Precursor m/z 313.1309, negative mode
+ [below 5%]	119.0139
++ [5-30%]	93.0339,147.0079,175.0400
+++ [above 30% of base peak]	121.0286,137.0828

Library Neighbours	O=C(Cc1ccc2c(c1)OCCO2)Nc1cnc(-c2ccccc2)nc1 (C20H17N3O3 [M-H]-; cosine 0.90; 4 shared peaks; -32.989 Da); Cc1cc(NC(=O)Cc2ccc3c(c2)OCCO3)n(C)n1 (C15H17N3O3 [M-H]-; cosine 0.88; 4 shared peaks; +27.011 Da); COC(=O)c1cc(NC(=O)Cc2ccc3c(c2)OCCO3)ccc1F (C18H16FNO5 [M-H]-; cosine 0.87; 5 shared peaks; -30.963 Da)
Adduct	[M-H]-
Formula	C16H18N4O3
Precursor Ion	C16H17N4O3-
Smiles	O=C(Cc1ccc2c(c1)OCCO2)Nc1nnc2n1CCCC2
Instrument	Bruker timsTOF Pro 2
Collision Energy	40 eV
Ccs	245.1
